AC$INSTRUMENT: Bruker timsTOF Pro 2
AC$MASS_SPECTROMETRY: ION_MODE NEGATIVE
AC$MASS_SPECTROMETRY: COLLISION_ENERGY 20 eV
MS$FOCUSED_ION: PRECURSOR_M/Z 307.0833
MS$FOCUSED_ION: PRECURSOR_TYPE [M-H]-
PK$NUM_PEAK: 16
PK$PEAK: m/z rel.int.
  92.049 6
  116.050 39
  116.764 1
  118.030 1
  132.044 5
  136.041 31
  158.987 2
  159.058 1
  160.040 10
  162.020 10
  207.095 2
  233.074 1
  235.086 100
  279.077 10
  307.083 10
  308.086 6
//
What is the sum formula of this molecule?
C16H12N4O3
Report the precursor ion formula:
C16H11N4O3-
Key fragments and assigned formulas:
162.020 C8H4NO3-, 136.041 C7H6NO2-, 92.049 C6H6N-
What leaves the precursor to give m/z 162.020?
C8H7N3
Functional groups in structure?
carboxylic acid, amide, benzene ring
Structure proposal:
O=C(O)c1cccc(NC(=O)c2cn(-c3ccccc3)nn2)c1
Compound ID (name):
3-(1-phenyl-1H-1,2,3-triazole-4-amido)benzoic acid
